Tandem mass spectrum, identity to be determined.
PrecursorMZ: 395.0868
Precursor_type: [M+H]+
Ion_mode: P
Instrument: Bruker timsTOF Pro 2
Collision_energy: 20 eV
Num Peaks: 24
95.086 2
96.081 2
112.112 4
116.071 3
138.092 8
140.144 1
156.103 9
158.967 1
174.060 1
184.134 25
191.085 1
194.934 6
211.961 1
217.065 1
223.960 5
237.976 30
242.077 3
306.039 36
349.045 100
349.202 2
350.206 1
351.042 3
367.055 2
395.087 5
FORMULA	C15H23ClN2O4S2
SMILES	CCOC(=O)N1CCC(C(C)NS(=O)(=O)c2cc(C)c(Cl)s2)CC1
